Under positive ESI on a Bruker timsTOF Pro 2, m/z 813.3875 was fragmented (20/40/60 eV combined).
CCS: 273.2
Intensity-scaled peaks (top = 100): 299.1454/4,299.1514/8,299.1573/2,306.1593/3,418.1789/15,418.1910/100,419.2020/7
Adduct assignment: [2M+Na]+
Which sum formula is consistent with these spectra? C23H26FN3O2
Can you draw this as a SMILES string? c1(NC(=O)N2CCC(C(=O)N(Cc3ccc(F)cc3)C3CC3)CC2)ccccc1
